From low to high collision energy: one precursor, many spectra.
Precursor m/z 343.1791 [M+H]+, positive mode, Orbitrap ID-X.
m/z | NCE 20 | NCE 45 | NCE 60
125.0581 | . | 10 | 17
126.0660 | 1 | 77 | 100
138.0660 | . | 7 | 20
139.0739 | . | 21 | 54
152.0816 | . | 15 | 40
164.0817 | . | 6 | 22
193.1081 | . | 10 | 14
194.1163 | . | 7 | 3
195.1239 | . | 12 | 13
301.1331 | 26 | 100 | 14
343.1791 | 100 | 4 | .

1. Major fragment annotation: 301.1331 C12H21N4O3S+; 195.1239 C9H15N4O+; 193.1081 C9H13N4O+; 164.0817 C8H10N3O+; 152.0816 C7H10N3O+; 139.0739 C6H9N3O+; 138.0660 C6H8N3O+; 125.0581 C5H7N3O+
2. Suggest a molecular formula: C15H26N4O3S
3. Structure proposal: c1(OCCC)cc(N2CCN(S(=O)(=O)CCC)CC2)nc(C)n1
